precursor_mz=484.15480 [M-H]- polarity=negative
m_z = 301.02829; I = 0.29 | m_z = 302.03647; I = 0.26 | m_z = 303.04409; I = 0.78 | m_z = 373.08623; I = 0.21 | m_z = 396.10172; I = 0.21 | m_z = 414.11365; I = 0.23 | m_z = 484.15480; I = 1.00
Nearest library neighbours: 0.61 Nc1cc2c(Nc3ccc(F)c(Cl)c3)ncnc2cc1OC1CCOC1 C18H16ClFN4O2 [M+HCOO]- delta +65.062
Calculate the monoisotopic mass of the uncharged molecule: 485.1630
Top-ranked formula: C24H25ClFN5O3
Give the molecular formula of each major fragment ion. 414.11365 C20H18ClFN5O2-; 373.08623 C21H14ClN4O-
Which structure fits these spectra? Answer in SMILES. CN(C)CC=CC(=O)Nc1cc2c(Nc3ccc(F)c(Cl)c3)ncnc2cc1OC1CCOC1
Title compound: Afatinib
Instrument: Orbitrap ID-X
CE: NCE 20/30/60 merged
